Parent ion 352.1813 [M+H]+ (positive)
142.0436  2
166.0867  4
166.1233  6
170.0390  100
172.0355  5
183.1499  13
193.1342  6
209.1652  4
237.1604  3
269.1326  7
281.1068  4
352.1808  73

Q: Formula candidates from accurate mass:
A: C16H22F5N3 (+1.8 ppm), C16H25N5O2S (+3.2 ppm), C19H27FNO2P (-6.6 ppm), C11H25F4N5OS (+6.9 ppm), C16H28F2NO3P (-9.9 ppm); 40 CHNOPSFCl formulas within 10 ppm
Q: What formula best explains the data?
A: C16H25N5O2S
Q: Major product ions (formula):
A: 269.1326 C13H21N2O2S+; 193.1342 C11H17N2O+; 183.1499 C10H19N2O+; 170.0390 C6H8N3OS+; 166.1233 C10H16NO+
Q: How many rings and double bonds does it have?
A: 7
Q: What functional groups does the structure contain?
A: amide, thioether, pyrrolidine
Q: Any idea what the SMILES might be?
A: CC(Sc1nncn1C)C(=O)NC1CCC(C(=O)N2CCCC2)C1
Q: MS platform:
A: Bruker timsTOF Pro 2
Q: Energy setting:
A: 20 eV
Q: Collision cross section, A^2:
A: 188.2
